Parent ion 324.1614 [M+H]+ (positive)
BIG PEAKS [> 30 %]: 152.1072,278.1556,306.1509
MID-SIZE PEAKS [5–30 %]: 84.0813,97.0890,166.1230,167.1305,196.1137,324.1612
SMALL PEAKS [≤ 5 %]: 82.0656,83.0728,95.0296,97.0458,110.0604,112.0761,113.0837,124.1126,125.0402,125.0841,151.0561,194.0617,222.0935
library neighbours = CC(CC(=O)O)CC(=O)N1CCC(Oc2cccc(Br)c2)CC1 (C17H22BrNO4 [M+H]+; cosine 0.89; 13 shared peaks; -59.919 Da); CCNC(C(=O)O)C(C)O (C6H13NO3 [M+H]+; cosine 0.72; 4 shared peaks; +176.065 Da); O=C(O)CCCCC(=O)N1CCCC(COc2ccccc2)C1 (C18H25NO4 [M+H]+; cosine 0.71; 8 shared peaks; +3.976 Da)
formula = C17H22FNO4
diagnostic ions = 84.0813 = tetrahydropyridinium (piperidine type)
rdbe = 7
groups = carboxylic acid; amide; benzene ring; piperidine; aryl fluoride
smiles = CC(CC(=O)O)CC(=O)N1CCC(Oc2ccc(F)cc2)CC1
instrument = Bruker timsTOF Pro 2
collision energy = stepped 20/40/60 eV
ccs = 178.5
